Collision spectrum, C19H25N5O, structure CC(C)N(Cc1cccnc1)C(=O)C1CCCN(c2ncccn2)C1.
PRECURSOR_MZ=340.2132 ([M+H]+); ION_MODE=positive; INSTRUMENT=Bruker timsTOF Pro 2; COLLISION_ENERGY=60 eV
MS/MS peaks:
strong (>30%): 162.1033 [C9H12N3+] 134.0719 [C7H8N3+] 108.0565 [C5H6N3+]
medium (5-30%): 122.0720 [C6H8N3+] 106.0409 [C5H4N3+] 97.0406 92.0505 [C6H6N+] 79.0304 [C4H3N2+]
weak (<5%): 172.0879 [C10H10N3+] 160.0874 [C9H10N3+] 147.0797 145.0768 [C9H9N2+] 133.0641 120.0568 [C6H6N3+] 107.0610 [C6H7N2+] 96.0563 [C4H6N3+] 94.0662 [C6H8N+] 81.0462 [C4H5N2+]
Ion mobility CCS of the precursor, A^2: 178.6
